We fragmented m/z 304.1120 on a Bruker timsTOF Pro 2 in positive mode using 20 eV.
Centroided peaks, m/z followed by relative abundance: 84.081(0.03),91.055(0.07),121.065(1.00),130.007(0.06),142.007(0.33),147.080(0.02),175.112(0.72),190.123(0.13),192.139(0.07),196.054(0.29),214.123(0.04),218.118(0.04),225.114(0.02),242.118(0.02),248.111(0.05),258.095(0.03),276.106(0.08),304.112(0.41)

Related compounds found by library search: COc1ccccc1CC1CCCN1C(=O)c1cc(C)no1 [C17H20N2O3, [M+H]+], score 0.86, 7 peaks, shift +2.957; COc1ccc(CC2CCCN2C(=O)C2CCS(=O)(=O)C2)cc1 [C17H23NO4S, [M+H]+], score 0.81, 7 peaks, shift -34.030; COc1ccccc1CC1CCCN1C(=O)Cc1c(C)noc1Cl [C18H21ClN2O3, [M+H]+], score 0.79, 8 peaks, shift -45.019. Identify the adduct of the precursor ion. [M+H]+. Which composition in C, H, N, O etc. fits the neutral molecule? C15H17N3O2S. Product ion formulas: 196.054 C8H10N3OS+, 190.123 C12H16NO+, 175.112 C12H15O+, 142.007 C4H4N3OS+, 121.065 C8H9O+. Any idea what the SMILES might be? O=C(c1csnn1)N1CCCC1Cc1ccccc1OC.
